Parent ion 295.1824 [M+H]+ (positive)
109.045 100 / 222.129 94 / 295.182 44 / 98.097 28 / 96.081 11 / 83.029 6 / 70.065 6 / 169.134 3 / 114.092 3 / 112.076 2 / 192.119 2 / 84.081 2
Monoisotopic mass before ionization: 294.1744
Formula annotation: C16H23FN2O2
Characteristic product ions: 109.045 = fluorobenzyl
Note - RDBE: 6
Deduced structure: CNC(=O)CCN1CCCC(OCc2ccccc2F)C1
Instrument: Bruker timsTOF Pro 2
Which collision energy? stepped 20/40/60 eV
CCS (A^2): 166.2
